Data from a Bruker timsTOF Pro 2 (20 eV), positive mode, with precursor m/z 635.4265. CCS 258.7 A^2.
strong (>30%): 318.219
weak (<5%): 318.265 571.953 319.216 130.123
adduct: [2M+H]+
neutral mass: 317.2103
formula: C18H27N3O2
smiles: CCOC1CCN(C(=O)NCC2Cc3ccccc3CN2)CC1
